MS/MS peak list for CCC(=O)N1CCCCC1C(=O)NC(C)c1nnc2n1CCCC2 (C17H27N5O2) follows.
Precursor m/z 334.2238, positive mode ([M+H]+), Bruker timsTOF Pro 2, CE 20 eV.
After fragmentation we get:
strong (>30%): 140.108 [C8H14NO+] 167.130 [C8H15N4+] 168.102 [C9H14NO2+] 334.224 [C17H28N5O2+]
medium (5-30%): 278.199 [C14H24N5O+] 316.214 [C17H26N5O+]
weak (<5%): 84.081 [C5H10N+] 150.103 [C8H12N3+]
Collision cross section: 179.7
